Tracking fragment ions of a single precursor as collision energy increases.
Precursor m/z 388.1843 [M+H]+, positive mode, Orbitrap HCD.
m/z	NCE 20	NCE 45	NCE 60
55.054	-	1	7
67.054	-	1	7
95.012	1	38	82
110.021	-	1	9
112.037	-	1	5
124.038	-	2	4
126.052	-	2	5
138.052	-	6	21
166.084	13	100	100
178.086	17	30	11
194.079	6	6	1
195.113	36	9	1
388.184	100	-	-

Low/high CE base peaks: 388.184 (C18H25F3N3O3+) / 166.084 (C7H11F3N+).
{"fragments": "195.113 C10H15N2O2+; 178.086 C10H12NO2+; 166.084 C7H11F3N+; 138.052 C5H7F3N+; 95.012 C5H3O2+", "formula": "C18H24F3N3O3", "smiles": "O=C(NC1CCN(C(=O)c2ccoc2)CC1)C1CCCN(CC(F)(F)F)C1"}
